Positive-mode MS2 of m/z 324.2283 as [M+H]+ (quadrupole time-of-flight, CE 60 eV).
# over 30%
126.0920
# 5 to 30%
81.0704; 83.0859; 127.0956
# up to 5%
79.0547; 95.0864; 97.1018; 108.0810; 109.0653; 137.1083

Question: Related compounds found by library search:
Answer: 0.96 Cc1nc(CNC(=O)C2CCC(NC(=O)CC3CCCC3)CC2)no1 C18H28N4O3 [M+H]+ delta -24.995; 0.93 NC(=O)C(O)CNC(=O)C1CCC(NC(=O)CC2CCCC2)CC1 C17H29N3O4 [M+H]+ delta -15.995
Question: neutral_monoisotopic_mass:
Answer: 323.2209
Question: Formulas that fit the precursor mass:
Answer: C17H29N3O3 (+0.4 ppm), C15H34NO4P (-4.7 ppm), C10H26FN9O2 (+5.2 ppm), C16H34ClNO3 (-5.3 ppm), C13H25N9O (+8.7 ppm); 14 CHNOPSFCl formulas within 10 ppm
Question: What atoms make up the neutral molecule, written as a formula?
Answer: C17H29N3O3
Question: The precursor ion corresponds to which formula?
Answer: C17H30N3O3+
Question: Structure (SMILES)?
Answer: NC(=O)CNC(=O)C1CCC(NC(=O)CC2CCCCC2)CC1
Question: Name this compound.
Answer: 2-{[4-(2-cyclohexylacetamido)cyclohexyl]formamido}acetamide
